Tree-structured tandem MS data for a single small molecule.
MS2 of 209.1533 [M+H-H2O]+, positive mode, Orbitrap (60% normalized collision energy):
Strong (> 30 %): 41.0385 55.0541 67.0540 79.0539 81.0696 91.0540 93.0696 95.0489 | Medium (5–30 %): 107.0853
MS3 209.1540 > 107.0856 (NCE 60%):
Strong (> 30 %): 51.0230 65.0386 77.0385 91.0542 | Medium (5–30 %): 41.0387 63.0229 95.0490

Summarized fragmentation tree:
C13H21O2+ -(C5H10O2)-> C8H11+
1. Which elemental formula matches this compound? C13H22O3
2. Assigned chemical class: Lipids and lipid-like molecules > Fatty Acyls > Fatty alcohols
3. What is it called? (2S)-2-[(6S)-7-hydroxy-6-methyloctyl]-2H-furan-5-one
4. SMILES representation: CC(O)C(C)CCCCCC1C=CC(=O)O1
5. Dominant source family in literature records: Streptomycetaceae
